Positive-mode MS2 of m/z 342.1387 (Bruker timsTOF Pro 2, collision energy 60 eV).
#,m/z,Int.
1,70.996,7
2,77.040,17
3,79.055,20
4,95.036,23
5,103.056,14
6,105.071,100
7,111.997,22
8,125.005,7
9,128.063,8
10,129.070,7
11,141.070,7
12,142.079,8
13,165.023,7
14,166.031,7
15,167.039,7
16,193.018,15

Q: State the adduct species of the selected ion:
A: [M+H]+
Q: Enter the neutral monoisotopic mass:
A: 341.1310
Q: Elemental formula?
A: C17H19N5OS
Q: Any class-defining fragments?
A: 77.040 = phenyl
Q: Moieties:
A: amide; benzene ring; thiazole
Q: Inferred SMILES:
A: CCN(Cc1cccc(C)c1)C(=O)c1sc(-c2nnc[nH]2)nc1C
Q: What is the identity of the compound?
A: N-ethyl-4-methyl-N-[(3-methylphenyl)methyl]-2-(4H-1,2,4-triazol-3-yl)-1,3-thiazole-5-carboxamide
